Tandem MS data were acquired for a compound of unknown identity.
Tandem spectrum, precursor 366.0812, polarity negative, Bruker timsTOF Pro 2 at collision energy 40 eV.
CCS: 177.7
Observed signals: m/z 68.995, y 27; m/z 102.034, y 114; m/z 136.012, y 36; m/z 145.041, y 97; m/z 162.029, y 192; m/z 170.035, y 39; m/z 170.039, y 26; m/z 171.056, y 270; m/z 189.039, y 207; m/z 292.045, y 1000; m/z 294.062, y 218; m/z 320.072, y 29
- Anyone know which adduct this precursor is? [M+HCOO]-
- Anyone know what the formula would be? C14H10F3N5O
- State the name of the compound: 3-[3-(trifluoromethyl)-5H,6H,7H,8H-[1,2,4]triazolo[4,3-a]pyrazine-7-carbonyl]benzonitrile
- Elucidated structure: N#Cc1cccc(C(=O)N2CCn3c(nnc3C(F)(F)F)C2)c1
